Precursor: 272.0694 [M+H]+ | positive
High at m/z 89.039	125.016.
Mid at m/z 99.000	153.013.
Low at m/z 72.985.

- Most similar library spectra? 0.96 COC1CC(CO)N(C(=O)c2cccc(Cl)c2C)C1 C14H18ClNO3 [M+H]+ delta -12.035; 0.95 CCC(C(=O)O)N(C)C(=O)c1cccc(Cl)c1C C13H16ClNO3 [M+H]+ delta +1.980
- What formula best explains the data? C12H14ClNO4
- Any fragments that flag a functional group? 125.016 = chlorobenzyl
- Structure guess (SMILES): Cc1cc(Cl)cc(C(=O)NCC(C)(O)C(=O)O)c1
- Which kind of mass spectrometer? Bruker timsTOF Pro 2
- Which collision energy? 60 eV
- Collision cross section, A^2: 162.1
